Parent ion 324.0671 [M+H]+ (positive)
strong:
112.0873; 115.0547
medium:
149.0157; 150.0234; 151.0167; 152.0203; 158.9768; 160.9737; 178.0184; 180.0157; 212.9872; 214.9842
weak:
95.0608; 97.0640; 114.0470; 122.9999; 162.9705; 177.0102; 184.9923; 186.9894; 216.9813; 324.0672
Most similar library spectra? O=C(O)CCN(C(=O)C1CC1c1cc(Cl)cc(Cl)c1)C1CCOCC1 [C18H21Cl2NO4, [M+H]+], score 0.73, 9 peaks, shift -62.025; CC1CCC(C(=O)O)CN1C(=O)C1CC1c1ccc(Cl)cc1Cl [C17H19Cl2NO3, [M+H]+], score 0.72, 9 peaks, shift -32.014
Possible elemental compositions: C15H15Cl2N3O (+1.9 ppm), C7H13ClF3N5O4 (-3.1 ppm), C13H13N3O5S (+6.9 ppm), C15H14FNO4S (-9.1 ppm); 83 CHNOPSFCl formulas within 10 ppm
Top-ranked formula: C15H15Cl2N3O
What's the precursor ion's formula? C15H16Cl2N3O+
Major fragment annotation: 150.0234 C9H7Cl+; 115.0547 C9H7+; 112.0873 C5H10N3+
Structure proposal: n1[nH]c(NC(=O)C2CC2c2c(Cl)cccc2Cl)c(C)c1C
MS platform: Bruker timsTOF Pro 2
Collision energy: 20/40/60 eV combined
CCS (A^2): 170.3
